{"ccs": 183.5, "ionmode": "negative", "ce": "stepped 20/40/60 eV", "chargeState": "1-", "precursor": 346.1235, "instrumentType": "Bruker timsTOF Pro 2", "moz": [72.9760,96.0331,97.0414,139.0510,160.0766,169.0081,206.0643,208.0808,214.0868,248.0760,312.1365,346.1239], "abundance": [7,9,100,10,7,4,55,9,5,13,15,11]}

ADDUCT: [M-H]-
FORMULA: C17H21N3O3S
SMILES: CCC(NC(=O)CSCC(=O)Nc1cc(C)on1)c1ccccc1
